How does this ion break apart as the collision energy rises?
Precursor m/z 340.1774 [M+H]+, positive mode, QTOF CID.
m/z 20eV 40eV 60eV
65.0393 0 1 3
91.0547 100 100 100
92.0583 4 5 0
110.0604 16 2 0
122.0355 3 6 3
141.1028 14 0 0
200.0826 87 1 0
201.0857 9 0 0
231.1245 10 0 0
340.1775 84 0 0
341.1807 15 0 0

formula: C18H21N5O2
name: 1-(1-benzyl-1H-pyrazol-4-yl)-3-[(3,5-dimethyl-1,2-oxazol-4-yl)methyl]-3-methylurea
smiles: C(c1ccccc1)n1cc(NC(=O)N(C)Cc2c(C)noc2C)cn1
